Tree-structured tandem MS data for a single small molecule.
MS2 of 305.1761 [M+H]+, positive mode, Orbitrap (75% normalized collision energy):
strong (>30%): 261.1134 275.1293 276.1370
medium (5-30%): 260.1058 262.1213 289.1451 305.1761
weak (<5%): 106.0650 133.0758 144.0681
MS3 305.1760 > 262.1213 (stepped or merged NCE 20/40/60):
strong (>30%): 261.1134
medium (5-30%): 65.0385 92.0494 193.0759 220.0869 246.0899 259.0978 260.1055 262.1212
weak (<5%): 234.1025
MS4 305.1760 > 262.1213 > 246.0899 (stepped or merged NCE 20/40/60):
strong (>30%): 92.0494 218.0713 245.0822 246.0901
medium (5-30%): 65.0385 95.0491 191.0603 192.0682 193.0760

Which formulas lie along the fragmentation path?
C19H21N4+ -(C3H7)-> C16H14N4+ -(CH4)-> C15H10N4+
formula	C19H20N4
smiles	CCCc1nc2c(C)cc(-c3nc4ccccc4n3C)cc2[nH]1
